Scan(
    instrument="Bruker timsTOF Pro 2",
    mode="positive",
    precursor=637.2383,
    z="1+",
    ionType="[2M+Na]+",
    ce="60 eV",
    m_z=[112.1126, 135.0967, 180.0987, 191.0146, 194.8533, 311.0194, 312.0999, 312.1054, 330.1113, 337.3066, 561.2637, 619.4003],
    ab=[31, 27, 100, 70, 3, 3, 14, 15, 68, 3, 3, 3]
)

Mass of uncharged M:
307.1242
Parent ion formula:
C32H42N2NaO6S2+
Major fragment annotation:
180.0987 C8H15NNaO2+, 112.1126 C7H14N+
Deduce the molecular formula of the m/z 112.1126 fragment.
C7H14N+
Which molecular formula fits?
C16H21NO3S
Number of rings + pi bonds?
7
Substructures:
carboxylic acid; amide; thiophene
Molecular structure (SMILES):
O=C(O)CN(C(=O)C1CC1c1ccsc1)C1CCCCC1
